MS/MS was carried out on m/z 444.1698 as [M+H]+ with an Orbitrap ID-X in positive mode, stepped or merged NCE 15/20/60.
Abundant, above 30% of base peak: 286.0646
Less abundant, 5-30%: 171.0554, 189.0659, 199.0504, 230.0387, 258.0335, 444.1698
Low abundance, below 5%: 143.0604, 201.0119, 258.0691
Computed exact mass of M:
443.1627
Candidate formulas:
C21H25N5O4S (-0.5 ppm), C18H23F2N5O6 (+2.0 ppm), C22H26FN5S2 (+2.6 ppm); 101 CHNOPSFCl formulas within 5 ppm
Suggest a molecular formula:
C21H25N5O4S
Identify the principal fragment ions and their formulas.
286.0646 C14H12N3O2S+; 258.0335 C12H8N3O2S+; 230.0387 C11H8N3OS+
Structure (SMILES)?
CCOC(=O)N1CCN(C(=O)CSc2nc3c([nH]c4ccccc43)c(=O)n2CC)CC1
